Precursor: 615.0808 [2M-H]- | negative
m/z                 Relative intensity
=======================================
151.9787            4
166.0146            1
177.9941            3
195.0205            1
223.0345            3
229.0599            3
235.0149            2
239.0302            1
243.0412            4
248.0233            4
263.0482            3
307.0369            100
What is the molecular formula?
C11H11F3N2O3S
Equivalents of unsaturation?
6
SMILES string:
CN(Cc1nc(C(F)(F)F)cs1)C(=O)C1CC1C(=O)O
Instrument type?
Bruker timsTOF Pro 2
CE:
40 eV
CCS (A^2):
217.9
